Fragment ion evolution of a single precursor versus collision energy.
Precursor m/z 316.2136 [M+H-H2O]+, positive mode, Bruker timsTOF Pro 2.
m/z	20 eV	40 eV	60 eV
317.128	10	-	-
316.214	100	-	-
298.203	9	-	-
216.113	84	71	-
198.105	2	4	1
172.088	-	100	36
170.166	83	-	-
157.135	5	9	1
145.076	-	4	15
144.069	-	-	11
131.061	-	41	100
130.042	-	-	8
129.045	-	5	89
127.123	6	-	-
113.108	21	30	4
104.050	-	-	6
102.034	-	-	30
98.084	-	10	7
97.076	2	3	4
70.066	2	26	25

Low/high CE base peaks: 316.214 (C17H26N5O+) / 131.061 (C8H7N2+).
{"fragments": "216.113 C12H14N3O+, 172.088 C10H10N3+, 170.166 C9H20N3+, 145.076 C9H9N2+, 144.069 C9H8N2+, 131.061 C8H7N2+, 129.045 C8H5N2+, 113.108 C6H13N2+", "formula": "C17H27N5O2", "smiles": "CC(Cn1ccnc1)NC(=O)N1CCCCC1CN1CCCC1=O"}
